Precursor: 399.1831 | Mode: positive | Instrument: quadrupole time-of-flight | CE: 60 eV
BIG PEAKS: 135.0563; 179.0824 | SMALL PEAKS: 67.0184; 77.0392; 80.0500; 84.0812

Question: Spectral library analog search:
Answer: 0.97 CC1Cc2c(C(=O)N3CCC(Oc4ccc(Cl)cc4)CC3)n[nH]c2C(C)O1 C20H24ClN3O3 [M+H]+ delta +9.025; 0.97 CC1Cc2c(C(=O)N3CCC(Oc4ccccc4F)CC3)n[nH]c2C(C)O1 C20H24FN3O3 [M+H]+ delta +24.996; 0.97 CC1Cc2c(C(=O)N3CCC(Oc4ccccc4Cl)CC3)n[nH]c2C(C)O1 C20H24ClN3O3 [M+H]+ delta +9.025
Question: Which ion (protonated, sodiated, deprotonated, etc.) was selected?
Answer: [M+H]+
Question: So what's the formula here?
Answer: C21H23FN4O3
Question: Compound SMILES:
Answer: CC1Cc2c(C(=O)N3CCC(Oc4ccc(C#N)cc4F)CC3)n[nH]c2C(C)O1
